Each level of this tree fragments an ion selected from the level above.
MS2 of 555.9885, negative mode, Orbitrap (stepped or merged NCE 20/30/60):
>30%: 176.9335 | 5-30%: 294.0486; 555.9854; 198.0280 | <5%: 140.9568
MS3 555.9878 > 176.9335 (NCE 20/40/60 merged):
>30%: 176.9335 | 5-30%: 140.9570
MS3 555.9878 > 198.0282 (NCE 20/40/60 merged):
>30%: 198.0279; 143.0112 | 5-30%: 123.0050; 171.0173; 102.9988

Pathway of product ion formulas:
C20H16Cl3F3N3O4S- -(C14H13ClF3N3O4)-> C6H3Cl2S-
C20H16Cl3F3N3O4S- -(C12H13Cl3O4S)-> C8H3F3N3-
Which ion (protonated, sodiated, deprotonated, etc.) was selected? [M+Cl]-. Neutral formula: C20H16Cl2F3N3O4S. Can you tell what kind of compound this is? Organoheterocyclic compounds > Azoles > Triazoles. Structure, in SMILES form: OCC1OC(Sc2ccc(Cl)c(Cl)c2)C(O)C(n2cc(-c3cc(F)c(F)c(F)c3)nn2)C1O.
